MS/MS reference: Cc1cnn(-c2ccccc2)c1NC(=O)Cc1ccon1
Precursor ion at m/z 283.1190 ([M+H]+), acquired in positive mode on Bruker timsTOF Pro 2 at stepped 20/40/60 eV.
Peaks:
[77.039:8]
[82.030:4]
[92.050:5]
[103.055:5]
[117.058:4]
[119.061:8]
[128.050:5]
[130.066:25]
[132.070:9]
[145.077:8]
[155.061:3]
[156.066:4]
[157.074:11]
[158.048:4]
[172.087:4]
[173.072:4]
[174.103:39]
[185.059:6]
[200.082:100]
[283.120:62]
